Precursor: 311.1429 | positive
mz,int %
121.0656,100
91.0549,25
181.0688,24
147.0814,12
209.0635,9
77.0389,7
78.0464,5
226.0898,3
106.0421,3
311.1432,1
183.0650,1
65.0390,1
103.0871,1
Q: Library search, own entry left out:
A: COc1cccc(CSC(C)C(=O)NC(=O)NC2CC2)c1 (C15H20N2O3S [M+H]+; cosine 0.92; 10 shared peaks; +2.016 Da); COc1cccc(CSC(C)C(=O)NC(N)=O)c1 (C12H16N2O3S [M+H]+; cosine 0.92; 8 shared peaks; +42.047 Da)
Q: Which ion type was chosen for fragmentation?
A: [M+H]+
Q: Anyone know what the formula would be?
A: C15H22N2O3S
Q: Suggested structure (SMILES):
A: COc1cccc(CSC(C)C(=O)NC(=O)NC(C)C)c1
Q: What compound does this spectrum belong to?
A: 1-(2-{[(3-methoxyphenyl)methyl]sulfanyl}propanoyl)-3-(propan-2-yl)urea
Q: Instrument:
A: Bruker timsTOF Pro 2
Q: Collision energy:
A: stepped 20/40/60 eV
Q: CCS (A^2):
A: 165.4
